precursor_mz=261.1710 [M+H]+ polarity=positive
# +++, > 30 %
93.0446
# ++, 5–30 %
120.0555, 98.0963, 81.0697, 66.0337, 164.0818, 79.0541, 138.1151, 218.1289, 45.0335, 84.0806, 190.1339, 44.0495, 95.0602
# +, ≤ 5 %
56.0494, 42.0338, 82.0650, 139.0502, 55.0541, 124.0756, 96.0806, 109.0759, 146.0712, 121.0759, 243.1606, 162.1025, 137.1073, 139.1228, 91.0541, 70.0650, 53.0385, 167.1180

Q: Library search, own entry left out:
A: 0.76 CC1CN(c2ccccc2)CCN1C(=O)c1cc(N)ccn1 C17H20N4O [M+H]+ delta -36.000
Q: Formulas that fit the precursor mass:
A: C14H20N4O (0.0 ppm), C14H28S2 (+1.8 ppm), C11H21FN4O2 (-4.3 ppm)
Q: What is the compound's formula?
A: C14H20N4O
Q: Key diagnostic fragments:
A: 84.0806 = tetrahydropyridinium (piperidine type)
Q: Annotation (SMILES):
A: C1C2CCCCN2CCN1C(=O)c1ccnc(C)n1
Q: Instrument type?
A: Orbitrap ID-X
Q: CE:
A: NCE 60%
